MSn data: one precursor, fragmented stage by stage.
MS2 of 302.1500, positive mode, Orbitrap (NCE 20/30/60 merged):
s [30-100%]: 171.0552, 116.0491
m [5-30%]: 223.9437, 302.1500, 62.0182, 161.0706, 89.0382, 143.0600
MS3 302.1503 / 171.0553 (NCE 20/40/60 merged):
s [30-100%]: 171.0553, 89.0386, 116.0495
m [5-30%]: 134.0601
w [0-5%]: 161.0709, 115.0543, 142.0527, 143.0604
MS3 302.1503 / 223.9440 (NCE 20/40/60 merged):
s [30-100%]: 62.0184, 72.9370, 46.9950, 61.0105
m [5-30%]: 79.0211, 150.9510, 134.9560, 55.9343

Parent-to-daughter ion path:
C16H20N3O3+, minus C6H13NO2 gives C10H7N2O+
What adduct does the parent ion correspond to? [M+H]+
Give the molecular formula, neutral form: C16H19N3O3
Translate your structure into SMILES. CC1COC(CO)CN1C(=O)c1ccc(-c2cn[nH]c2)cc1
